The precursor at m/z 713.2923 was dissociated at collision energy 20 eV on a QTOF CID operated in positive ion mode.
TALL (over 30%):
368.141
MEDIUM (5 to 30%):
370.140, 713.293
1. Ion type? [2M+Na]+
2. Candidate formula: C18H23N3O2S
